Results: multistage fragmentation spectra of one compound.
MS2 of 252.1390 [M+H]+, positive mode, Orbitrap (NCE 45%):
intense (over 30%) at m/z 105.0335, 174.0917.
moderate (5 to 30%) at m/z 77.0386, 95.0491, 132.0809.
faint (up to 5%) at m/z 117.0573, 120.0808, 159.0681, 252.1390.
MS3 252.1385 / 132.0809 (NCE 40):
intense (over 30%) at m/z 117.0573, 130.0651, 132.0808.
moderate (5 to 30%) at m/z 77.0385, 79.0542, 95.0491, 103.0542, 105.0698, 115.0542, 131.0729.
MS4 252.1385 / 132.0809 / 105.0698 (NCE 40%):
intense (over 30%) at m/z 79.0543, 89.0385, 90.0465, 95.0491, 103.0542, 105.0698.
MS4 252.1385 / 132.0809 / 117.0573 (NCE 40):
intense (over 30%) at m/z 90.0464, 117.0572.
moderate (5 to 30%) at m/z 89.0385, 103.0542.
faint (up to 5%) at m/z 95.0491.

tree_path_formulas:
C17H18NO+, minus C8H8O gives C9H10N+, minus CHN gives C8H9+
C17H18NO+, minus C8H8O gives C9H10N+, minus CH3 gives C8H7N+
{"formula": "C17H17NO", "smiles": "Cc1ccc(C)c(NC=CC(=O)c2ccccc2)c1"}
